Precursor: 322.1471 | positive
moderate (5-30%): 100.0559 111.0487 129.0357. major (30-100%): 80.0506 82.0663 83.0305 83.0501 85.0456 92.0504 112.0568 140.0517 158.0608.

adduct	[M+H]+
candidate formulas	C12H24ClN5OS (+2.5 ppm), C18H16FN5 (+2.6 ppm), C14H21F2NO5 (+3.3 ppm), C10H23F3N3O3P (-9.6 ppm); 32 CHNOPSFCl formulas within 10 ppm
formula	C14H21F2NO5
fragments	158.0608 C7H9FNO2+; 83.0501 C5H7O+; 83.0305 C2H5F2O+; 82.0663 C5H8N+
smiles	CCOC(=O)C(F)(F)C1(O)CCN(C(=O)OCC2CC2)CC1
instrument	Bruker timsTOF Pro 2
collision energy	60 eV
